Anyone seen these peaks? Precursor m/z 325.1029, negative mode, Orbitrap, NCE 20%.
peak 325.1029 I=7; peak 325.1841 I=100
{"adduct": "[M-H]-", "formula": "C18H18N2O2S", "precursor_ion": "C18H17N2O2S-", "rdbe": "11"}
